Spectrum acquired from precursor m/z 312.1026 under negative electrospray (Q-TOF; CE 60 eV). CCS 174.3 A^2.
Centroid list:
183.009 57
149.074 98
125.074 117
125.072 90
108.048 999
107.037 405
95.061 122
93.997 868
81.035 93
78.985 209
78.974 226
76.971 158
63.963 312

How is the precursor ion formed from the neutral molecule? [M-H]-. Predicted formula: C13H19N3O4S. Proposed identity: N-(1-methanesulfonylpiperidin-3-yl)-1-methyl-6-oxo-1,6-dihydropyridine-3-carboxamide. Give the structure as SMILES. O=c1ccc(C(=O)NC2CCCN(S(C)(=O)=O)C2)cn1C.
